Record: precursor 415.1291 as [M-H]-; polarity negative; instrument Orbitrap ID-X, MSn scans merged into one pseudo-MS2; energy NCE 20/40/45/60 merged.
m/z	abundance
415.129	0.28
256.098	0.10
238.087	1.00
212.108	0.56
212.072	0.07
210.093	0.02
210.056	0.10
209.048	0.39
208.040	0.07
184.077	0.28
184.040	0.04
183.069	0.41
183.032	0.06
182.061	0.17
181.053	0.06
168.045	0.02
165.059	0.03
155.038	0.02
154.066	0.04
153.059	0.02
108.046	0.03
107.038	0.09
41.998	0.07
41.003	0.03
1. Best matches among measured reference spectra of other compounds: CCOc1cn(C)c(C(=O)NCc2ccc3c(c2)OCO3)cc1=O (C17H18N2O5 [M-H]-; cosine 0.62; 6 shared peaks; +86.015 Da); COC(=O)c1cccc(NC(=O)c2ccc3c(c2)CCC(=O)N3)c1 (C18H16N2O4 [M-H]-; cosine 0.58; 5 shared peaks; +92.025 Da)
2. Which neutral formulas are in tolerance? C24H20N2O5 (-2.0 ppm), C11H24F4N4O6S (+2.7 ppm), C15H28O11S (+2.7 ppm), C25H24N2S2 (-4.1 ppm); 99 CHNOPSFCl formulas within 5 ppm
3. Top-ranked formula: C24H20N2O5
4. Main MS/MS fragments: 238.087 C15H12NO2-, 212.108 C14H14NO-, 183.069 C12H9NO-
5. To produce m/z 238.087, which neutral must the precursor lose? C9H7NO3
6. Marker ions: 41.998 = cyanate
7. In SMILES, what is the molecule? CCN1C(=O)c2ccccc2Oc2ccc(C(=O)NCc3ccc4c(c3)OCO4)cc21
8. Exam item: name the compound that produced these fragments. N-(1,3-BENZODIOXOL-5-YLMETHYL)-10-ETHYL-11-OXO-10,11-DIHYDRODIBENZO[B,F][1,4]OXAZEPINE-8-CARBOXAMIDE
